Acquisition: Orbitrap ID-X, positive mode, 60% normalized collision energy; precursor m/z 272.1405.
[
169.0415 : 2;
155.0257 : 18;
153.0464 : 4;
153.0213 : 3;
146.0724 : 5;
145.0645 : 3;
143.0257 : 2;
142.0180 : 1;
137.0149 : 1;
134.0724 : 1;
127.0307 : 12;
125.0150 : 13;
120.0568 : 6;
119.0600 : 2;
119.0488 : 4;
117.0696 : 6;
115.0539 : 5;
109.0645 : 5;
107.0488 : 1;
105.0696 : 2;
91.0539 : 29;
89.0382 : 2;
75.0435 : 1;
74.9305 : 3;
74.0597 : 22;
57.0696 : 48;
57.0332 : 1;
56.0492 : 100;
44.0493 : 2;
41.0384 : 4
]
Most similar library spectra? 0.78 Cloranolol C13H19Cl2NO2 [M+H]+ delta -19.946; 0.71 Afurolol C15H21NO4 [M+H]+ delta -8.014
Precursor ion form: [M+H]+
Which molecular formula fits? C14H22ClNO2
Key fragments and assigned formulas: 91.0539 C7H7+, 57.0696 C4H9+, 56.0492 C3H6N+
Which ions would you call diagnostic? 125.0150 = chlorobenzyl, 57.0696 = butyl cation
Which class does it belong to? Benzenoids / Phenol ethers
Which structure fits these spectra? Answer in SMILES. Cc1ccc(Cl)c(OCC(O)CNC(C)(C)C)c1
Give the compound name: Bupranolol
